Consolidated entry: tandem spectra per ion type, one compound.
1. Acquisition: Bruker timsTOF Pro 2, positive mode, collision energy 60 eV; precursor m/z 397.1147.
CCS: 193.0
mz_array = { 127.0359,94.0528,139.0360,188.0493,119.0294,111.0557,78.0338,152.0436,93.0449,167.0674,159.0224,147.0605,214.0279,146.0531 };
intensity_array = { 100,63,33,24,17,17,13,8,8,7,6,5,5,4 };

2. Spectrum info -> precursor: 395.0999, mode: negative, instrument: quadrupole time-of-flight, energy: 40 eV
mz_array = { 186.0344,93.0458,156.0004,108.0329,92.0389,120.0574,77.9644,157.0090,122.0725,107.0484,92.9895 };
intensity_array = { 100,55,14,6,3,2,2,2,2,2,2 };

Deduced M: 396.1074 from 397.1147 as [M+H]+, 396.1072 from 395.0999 as [M-H]-.
1. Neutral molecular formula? C17H18F2N4O3S
2. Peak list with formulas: from the [M-H]- precursor, 186.0344 C6H8N3O2S-, 93.0458 C5H5N2-
3. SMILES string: CNS(=O)(=O)c1ccc(NC(=O)NCC2(c3ccc(F)cc3F)CC2)nc1
